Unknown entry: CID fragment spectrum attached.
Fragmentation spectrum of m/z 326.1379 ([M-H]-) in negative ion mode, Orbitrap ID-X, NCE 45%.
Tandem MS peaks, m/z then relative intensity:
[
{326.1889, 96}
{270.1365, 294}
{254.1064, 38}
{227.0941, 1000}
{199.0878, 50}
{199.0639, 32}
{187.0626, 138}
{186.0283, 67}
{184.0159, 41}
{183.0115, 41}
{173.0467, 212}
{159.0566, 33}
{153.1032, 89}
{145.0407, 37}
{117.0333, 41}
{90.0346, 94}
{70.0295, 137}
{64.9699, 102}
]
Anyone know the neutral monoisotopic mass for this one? 327.1444. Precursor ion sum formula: C15H16N7O2-. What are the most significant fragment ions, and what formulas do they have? 227.0941 C12H11N4O-, 187.0626 C9H7N4O-, 173.0467 C8H5N4O-, 153.1032 C8H13N2O-, 117.0333 C6H3N3-, 90.0346 C6H4N-, 70.0295 C3H4NO-. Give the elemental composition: C15H17N7O2. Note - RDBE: 11. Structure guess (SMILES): C1CCN(C(=O)c2ccc3n[nH]nc3c2)CC1n1cc(CO)nn1.
